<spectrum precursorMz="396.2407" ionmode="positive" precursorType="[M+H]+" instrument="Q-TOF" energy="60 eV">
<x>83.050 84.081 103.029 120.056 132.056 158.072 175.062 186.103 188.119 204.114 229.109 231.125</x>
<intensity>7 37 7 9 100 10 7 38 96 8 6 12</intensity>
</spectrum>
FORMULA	C22H29N5O2
FRAGMENTS	231.125 C12H15N4O+; 188.119 C11H14N3+; 186.103 C11H12N3+; 132.056 C7H6N3+; 84.081 C5H10N+
SMILES	CC1CC1C(=O)N1CCCCC1c1nc(-c2ccnc(N3CCCCC3)c2)no1
NAME	4-{5-[1-(2-methylcyclopropanecarbonyl)piperidin-2-yl]-1,2,4-oxadiazol-3-yl}-2-(piperidin-1-yl)pyridine
